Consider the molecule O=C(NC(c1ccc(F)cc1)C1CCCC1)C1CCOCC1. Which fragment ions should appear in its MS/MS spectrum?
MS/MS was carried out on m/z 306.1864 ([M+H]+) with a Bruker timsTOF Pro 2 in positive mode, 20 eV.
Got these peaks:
Mz <- c(306.1873, 177.1081, 130.0873, 113.0607, 109.0458)
abundance <- c(9, 100, 7, 4, 46)
label <- c("C18H25FNO2+", "C12H14F+", "C6H12NO2+", "C6H9O2+", "C7H6F+")
